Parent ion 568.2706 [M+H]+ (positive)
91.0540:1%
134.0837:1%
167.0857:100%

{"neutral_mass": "567.2634", "formula": "C36H33N5O2", "precursor_ion": "C36H34N5O2+", "smiles": "OCC(Cc1ccccc1)Nc1nc(Oc2ccc3c(c2)CCC3)nc2c1ncn2Cc1ccc(-c2ccccc2)cc1", "name": "QS11", "instrument": "Orbitrap ID-X", "collision_energy": "45% (normalized)"}
